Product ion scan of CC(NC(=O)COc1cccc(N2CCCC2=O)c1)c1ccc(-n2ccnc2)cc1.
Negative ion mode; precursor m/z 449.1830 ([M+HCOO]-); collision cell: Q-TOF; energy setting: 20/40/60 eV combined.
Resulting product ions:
strong (>30%): 176.0718 403.1775
medium (5-30%): 143.0610 201.1030 345.1734
weak (<5%): 216.0665 343.1557
